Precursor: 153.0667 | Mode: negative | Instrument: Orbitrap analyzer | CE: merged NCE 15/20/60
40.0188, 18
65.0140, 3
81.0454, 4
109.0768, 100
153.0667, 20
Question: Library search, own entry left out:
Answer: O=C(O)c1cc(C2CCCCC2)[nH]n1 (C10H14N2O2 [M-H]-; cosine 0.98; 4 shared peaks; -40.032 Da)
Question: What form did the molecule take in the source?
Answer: [M-H]-
Question: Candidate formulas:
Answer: C7H10N2O2 (-1.6 ppm)
Question: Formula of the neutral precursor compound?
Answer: C7H10N2O2
Question: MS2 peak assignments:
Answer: 109.0768 C6H9N2-; 81.0454 C4H5N2-
Question: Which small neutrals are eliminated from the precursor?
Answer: CO2 (carbon dioxide) to 109.0768
Question: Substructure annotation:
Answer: carboxylic acid; pyrazole
Question: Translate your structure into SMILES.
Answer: c1(C(=O)O)cc(C(C)C)[nH]n1
